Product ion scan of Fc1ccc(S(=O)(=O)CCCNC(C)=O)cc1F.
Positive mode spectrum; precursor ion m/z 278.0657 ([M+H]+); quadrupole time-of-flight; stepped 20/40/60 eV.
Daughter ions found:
BIG PEAKS (30-100%):
113.020 [C6H3F2+] / 176.982 [C6H3F2O2S+] / 219.030 [C9H9F2O2S+] / 236.056 [C9H12F2NO2S+]
MID-SIZE PEAKS (5-30%):
141.026 / 160.988 [C6H3F2OS+]
SMALL PEAKS (0-5%):
132.992 / 278.066 [C11H14F2NO3S+]
Ion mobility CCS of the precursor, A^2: 156.7
